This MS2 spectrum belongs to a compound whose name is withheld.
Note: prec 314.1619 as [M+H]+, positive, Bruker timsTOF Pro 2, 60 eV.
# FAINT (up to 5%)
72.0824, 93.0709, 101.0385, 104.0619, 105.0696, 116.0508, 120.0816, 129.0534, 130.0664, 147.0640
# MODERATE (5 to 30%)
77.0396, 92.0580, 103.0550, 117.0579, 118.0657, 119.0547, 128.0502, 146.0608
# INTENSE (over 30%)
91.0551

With [M+H]+ as the ion type, we get M = 314.1619 - 1.0073 = 313.1546.
10 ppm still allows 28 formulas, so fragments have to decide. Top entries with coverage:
C13H20FN5O3 -1.3 ppm, 83%
C16H19N5O2 +2.4 ppm, 92%
C14H24N3O3P -2.9 ppm, 83%
C11H17F2N9 -9.2 ppm, 82%
In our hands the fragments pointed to C16H19N5O2: +2.4 ppm, RDBE 10.
Diagnostic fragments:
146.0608 C9H8NO+, loss of C7H12N4O
128.0502 C9H6N+, loss of C7H14N4O2
118.0657 C8H8N+, loss of C8H12N4O2
117.0579 C8H7N+, loss of C8H13N4O2
91.0551 C7H7+, loss of C9H13N5O2; benzyl/tropylium
Confirmed: c1ncn(Cc2ccc(CN3C(=O)NC(C(C)C)C3=O)cc2)n1 (C16H19N5O2).
